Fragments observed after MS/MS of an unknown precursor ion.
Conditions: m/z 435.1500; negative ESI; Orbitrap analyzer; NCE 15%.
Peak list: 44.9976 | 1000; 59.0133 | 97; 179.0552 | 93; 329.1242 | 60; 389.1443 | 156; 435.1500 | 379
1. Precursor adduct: [M+HCOO]-
2. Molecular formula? C17H26O10
3. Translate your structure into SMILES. OC1C(CO)OC(OC2OC=CC3(O)CCC(C)(OC(C)=O)C23)C(O)C1O
4. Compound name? reptoside
5. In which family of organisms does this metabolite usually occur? Lamiaceae
